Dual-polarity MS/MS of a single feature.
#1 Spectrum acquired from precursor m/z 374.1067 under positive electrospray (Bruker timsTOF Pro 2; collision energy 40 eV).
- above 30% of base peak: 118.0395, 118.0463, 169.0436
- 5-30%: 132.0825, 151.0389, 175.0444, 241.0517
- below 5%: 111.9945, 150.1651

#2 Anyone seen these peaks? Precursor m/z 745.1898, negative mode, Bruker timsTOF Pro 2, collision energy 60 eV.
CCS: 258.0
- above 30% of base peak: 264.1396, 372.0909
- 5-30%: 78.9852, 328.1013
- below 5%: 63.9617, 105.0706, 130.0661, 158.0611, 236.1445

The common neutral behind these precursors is 373.0994 from 374.1067 as [M+H]+; 373.0985 from 745.1898 as [2M-H]-.
Based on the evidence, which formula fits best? C19H19NO5S. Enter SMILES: CS(=O)(=O)Cc1cccc(C(=O)N2Cc3ccccc3CC2C(=O)O)c1. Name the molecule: 2-[3-(methanesulfonylmethyl)benzoyl]-1,2,3,4-tetrahydroisoquinoline-3-carboxylic acid.
